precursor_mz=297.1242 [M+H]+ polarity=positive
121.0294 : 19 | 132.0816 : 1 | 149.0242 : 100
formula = C17H16N2O3
name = 2-[1-(1,3-dioxaindane-5-carbonyl)pyrrolidin-2-yl]pyridine
smiles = c1cccc(C2CCCN2C(=O)c2ccc3c(c2)OCO3)n1
instrument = Bruker timsTOF Pro 2
collision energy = 40 eV
ccs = 167.8
